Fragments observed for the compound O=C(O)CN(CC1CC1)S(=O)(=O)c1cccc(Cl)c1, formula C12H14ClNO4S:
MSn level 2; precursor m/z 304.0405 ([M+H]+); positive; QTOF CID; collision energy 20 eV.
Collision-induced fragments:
30-100%: m/z 203.9886
5-30%: m/z 249.9941; 174.9620
0-5%: m/z 231.9842
CCS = 164.8
